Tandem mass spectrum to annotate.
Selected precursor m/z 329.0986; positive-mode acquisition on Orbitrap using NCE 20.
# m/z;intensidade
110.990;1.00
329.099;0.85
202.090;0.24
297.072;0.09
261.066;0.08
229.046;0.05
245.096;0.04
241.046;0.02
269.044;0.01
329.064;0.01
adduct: [M+H]+
formula: C14H20N2O3S2
smiles: O=C(NCC1CCN(S(=O)(=O)C2CC2)CC1)c1ccsc1
